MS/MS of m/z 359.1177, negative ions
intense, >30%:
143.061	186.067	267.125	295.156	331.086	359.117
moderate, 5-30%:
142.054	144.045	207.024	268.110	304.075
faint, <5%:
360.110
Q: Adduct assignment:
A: [M-H]-
Q: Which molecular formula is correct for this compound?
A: C17H20N4O3S
Q: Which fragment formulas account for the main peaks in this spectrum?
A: 331.086 C15H15N4O3S-, 304.075 C14H14N3O3S-, 143.061 C9H7N2-
Q: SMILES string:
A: NS(=O)(=O)c1cccc2c(C(=O)N3CCN(C4CC4)CC3)nccc12
Q: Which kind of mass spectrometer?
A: Bruker timsTOF Pro 2
Q: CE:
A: 40 eV
Q: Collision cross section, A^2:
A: 192.3
